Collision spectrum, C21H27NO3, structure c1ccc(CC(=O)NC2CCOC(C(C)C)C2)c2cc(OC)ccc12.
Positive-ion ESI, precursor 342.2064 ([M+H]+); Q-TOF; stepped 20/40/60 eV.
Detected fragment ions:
67.0544:5[C5H7+] 109.1018:15[C8H13+] 128.0628:14[C10H8+] 144.1390:9[C8H18NO+] 156.0577:7[C11H8O+] 162.0128:5 171.0811:100[C12H11O+] 190.0077:15 199.0759:7[C13H11O2+] 216.1022:22[C13H14NO2+] 342.2063:29[C21H28NO3+]
